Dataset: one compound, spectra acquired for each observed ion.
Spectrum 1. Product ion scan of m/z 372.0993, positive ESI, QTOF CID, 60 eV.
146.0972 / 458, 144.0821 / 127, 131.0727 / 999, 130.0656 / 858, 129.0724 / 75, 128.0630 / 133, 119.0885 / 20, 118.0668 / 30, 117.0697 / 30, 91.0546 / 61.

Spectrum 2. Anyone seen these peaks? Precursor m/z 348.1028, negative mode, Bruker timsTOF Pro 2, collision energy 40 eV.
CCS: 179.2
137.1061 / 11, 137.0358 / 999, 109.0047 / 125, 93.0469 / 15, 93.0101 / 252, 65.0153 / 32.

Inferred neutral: 349.1101 from 372.0993 as [M+Na]+, 349.1101 from 348.1028 as [M-H]-
Formula: C16H19N3O4S. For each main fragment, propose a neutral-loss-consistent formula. from the [M+Na]+ precursor, 146.0972 C10H12N+, 131.0727 C9H9N+, 118.0668 C8H8N+, 91.0546 C7H7+. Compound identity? ethyl 5-[(6-methyl-1,2,3,4-tetrahydroquinolin-1-yl)sulfonyl]-1H-pyrazole-4-carboxylate. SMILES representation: N1(S(=O)(=O)c2[nH]ncc2C(=O)OCC)CCCc2cc(C)ccc21.
